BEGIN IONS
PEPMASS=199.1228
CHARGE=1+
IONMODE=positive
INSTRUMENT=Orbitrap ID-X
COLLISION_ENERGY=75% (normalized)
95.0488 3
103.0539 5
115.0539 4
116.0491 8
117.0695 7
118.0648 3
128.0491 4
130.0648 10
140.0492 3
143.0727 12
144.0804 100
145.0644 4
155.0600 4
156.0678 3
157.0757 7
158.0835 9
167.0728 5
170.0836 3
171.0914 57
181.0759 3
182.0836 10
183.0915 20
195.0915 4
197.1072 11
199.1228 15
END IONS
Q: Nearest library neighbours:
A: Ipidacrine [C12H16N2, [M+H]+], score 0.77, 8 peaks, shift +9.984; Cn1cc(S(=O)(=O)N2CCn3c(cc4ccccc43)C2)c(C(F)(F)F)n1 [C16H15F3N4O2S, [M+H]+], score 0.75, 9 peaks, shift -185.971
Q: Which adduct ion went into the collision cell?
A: [M+H]+
Q: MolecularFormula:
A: C13H14N2
Q: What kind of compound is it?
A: Benzoquinolines
Q: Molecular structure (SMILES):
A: C1CCc2nc3ccccc3c(N)c2C1
Q: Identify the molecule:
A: Tacrine
